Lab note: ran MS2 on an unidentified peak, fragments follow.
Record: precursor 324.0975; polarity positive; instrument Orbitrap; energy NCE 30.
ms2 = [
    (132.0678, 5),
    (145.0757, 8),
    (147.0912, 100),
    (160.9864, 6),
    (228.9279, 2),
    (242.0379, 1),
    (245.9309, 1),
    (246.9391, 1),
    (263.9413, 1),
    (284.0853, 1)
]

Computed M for [M+H]+: 324.0975 - 1.0073 = 323.0902
With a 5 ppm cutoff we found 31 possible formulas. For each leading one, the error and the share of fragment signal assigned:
C15H15F2N3OS -0.5 ppm, 96%
C17H13N3O4 -1.2 ppm, 94%
C12H14ClN7O2 +1.5 ppm, 94%
C12H16F3N3O2S -4.1 ppm, 95%
Explained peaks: C15H15F2N3OS ties C12H16F3N3O2S. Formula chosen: C15H15F2N3OS (-0.5 ppm, RDBE 9).
Candidate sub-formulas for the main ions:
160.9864 C6H3F2OS+, loss of C9H13N3
147.0912 C9H11N2+, loss of C6H5F2NOS
145.0757 C9H9N2+, loss of C6H7F2NOS
132.0678 C8H8N2+, loss of C7H8F2NOS
Compound: Cc1ccnc(C(NC(=O)c2ccsc2C(F)F)C2CC2)n1; Formula: C15H15F2N3OS
